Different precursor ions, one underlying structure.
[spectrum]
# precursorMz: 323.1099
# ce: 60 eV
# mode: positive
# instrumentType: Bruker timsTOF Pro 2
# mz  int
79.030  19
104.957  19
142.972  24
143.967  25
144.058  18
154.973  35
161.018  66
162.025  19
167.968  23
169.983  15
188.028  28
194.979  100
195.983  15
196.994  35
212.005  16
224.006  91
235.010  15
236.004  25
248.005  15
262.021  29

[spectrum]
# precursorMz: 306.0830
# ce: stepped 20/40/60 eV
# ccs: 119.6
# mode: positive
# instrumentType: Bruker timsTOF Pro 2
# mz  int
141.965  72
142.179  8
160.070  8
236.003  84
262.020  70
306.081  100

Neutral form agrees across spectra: 322.1026 from 323.1099 as [M+H]+, 322.1023 from 306.0830 as [M+H-NH3]+.
Formula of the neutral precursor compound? C15H19ClN4S. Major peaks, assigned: from the [M+H]+ precursor, 262.021 C12H9ClN3S+; 224.006 C9H7ClN3S+; 196.994 C8H6ClN2S+; 194.979 C8H4ClN2S+; 161.018 C8H5N2S+. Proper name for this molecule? 1-[6-(5-chlorothiophen-2-yl)pyridazin-3-yl]-3-ethylpiperidin-4-amine. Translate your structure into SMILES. CCC1CN(c2ccc(-c3ccc(Cl)s3)nn2)CCC1N.
